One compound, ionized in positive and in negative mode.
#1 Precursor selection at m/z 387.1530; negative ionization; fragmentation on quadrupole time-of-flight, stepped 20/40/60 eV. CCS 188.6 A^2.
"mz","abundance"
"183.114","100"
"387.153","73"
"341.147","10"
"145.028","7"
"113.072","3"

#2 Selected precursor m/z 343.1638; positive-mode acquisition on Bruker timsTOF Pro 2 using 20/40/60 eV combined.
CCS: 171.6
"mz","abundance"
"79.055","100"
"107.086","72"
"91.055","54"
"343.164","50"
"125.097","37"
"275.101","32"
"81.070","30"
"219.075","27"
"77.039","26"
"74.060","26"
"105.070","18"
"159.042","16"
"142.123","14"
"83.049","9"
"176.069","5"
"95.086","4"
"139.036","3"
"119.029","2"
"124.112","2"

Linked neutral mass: 342.1548 from 387.1530 as [M+HCOO]-; 342.1565 from 343.1638 as [M+H]+
formula	C17H21F3N2O2
fragments	from the [M+HCOO]- precursor, 341.147 C17H20F3N2O2-; 183.114 C9H15N2O2-; 145.028 C7H4F3-
smiles	O=C(NCCc1cc(F)c(F)c(F)c1)NC1CCOC(C2CC2)C1
